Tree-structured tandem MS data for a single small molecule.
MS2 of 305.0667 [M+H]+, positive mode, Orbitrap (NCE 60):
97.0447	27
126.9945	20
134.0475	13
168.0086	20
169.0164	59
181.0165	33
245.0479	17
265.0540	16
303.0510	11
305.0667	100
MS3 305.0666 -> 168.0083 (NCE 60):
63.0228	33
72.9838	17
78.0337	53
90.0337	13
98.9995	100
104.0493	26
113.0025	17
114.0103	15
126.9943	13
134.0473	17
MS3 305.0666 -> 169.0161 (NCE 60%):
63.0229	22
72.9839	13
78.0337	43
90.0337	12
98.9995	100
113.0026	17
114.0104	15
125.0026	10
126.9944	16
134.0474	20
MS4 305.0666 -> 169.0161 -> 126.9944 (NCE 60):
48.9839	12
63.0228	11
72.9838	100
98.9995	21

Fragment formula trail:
C13H13ClF3N2O+ -(C6H8F3)-> C7H5ClN2O+
C13H13ClF3N2O+ -(C6H7F3)-> C7H6ClN2O+ -(CH2N2)-> C6H4ClO+
{"formula": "C13H12ClF3N2O", "smiles": "FC(F)(F)C1CCN(c2nc3ccc(Cl)cc3o2)CC1"}
